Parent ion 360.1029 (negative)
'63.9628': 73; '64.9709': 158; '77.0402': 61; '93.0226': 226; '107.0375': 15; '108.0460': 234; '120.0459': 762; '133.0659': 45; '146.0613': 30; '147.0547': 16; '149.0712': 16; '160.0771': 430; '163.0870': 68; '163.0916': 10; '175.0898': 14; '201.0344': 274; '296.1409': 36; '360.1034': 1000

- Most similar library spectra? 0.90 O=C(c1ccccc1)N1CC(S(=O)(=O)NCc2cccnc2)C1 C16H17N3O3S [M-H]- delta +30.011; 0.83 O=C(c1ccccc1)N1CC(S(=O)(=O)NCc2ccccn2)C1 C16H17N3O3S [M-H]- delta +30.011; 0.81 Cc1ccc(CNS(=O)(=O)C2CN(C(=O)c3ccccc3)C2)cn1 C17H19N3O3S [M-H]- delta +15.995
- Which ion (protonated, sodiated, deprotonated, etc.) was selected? [M-H]-
- Write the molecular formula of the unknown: C17H19N3O4S
- Annotated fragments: 160.0771 C10H10NO-; 120.0459 C7H6NO-; 108.0460 C6H6NO-; 93.0226 C5H3NO-; 64.9709 HO2S-
- Which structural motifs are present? amide, methoxy, sulfonamide, benzene ring, pyridine
- Connectivity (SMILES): COc1cc(CNS(=O)(=O)C2CN(C(=O)c3ccccc3)C2)ccn1
- What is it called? 1-benzoyl-N-[(2-methoxypyridin-4-yl)methyl]azetidine-3-sulfonamide
- Which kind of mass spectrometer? Bruker timsTOF Pro 2
- Collision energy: stepped 20/40/60 eV
- Collision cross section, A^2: 189.3
